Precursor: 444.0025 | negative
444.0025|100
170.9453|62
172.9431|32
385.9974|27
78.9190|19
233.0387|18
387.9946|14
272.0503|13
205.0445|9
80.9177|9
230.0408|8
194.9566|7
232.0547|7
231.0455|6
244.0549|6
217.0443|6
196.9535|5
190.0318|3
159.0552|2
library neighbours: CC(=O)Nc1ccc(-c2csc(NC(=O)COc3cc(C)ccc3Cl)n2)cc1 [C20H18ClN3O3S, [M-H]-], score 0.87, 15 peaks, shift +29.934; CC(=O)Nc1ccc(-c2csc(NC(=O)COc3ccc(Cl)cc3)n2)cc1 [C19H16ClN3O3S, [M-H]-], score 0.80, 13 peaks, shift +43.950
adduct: [M-H]-
formula: C19H16BrN3O3S
fragments: 385.9974 C17H13BrN3OS-, 272.0503 C13H10N3O2S-, 233.0387 C11H9N2O2S-, 232.0547 C11H10N3OS-, 230.0408 C11H8N3OS-, 205.0445 C10H9N2OS-, 170.9453 C6H4BrO-, 78.9190 Br-
smiles: CC(=O)Nc1ccc(-c2csc(NC(=O)COc3ccc(Br)cc3)n2)cc1
instrument: Bruker timsTOF Pro 2
collision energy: stepped 20/40/60 eV
ccs: 208.8
